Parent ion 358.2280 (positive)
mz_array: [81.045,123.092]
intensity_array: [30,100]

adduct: [M+H]+
candidate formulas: C14H25F2N9 (+1.8 ppm), C16H31N5O2S (+2.5 ppm), C21H28FN3O (-2.6 ppm), C13H29F2N5O4 (+5.5 ppm); 26 CHNOPSFCl formulas within 10 ppm
formula: C16H31N5O2S
name: N-methyl-N-(propan-2-yl)-4-[(1-propyl-1H-pyrazol-4-yl)methyl]-1,4-diazepane-1-sulfonamide
smiles: CN(C(C)C)S(=O)(=O)N1CCCN(Cc2cnn(CCC)c2)CC1
instrument: Bruker timsTOF Pro 2
collision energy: 40 eV
ccs: 185.6
